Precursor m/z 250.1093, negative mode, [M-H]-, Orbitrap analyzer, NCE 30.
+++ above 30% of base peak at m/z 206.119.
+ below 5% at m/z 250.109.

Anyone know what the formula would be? C13H17NO4
Molecular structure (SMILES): COCC(C)(C)NC(=O)c1ccc(C(=O)O)cc1
